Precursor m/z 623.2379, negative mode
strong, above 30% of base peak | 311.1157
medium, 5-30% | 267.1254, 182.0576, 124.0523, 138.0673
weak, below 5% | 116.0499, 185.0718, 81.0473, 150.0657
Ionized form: [2M-H]-. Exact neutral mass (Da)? 312.1222. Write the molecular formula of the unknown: C16H16N4O3. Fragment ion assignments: 311.1157 C16H15N4O3-, 267.1254 C15H15N4O-, 182.0576 C7H8N3O3-, 138.0673 C6H8N3O-, 124.0523 C5H6N3O-. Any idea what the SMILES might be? Cc1cc(C(=O)NC(Cc2c[nH]c3ccccc23)C(=O)O)n[nH]1. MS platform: Bruker timsTOF Pro 2. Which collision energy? 20/40/60 eV combined. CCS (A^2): 238.0.
